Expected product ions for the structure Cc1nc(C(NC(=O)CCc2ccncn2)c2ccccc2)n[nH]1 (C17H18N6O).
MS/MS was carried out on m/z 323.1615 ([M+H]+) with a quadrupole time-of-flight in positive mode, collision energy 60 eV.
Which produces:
peak 77.039 44 C6H5+
peak 79.030 5 C4H3N2+
peak 80.050 9
peak 102.047 8
peak 103.055 22
peak 104.051 21 C7H6N+
peak 107.061 100 C6H7N2+
peak 131.061 95
peak 135.056 18 C7H7N2O+
peak 172.088 23 C10H10N3+
Collision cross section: 179.5
